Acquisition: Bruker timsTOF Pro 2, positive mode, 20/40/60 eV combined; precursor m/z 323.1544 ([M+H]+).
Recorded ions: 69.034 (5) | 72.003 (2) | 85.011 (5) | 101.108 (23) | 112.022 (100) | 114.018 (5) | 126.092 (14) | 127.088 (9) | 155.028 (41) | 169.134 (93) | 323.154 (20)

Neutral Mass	322.1463
Precursor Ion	C15H23N4O2S+
Fragments	169.134 C9H17N2O+, 155.028 C6H7N2OS+, 127.088 C6H11N2O+, 126.092 C7H12NO+, 112.022 C5H6NS+, 101.108 C5H13N2+, 69.034 C4H5O+
Formula	C15H22N4O2S
Rdbe	7
Groups	amide, urea, thiazole
Smiles	c1(C)cnc(CNC(=O)N2CCCN(C(=O)C3CC3)CC2)s1
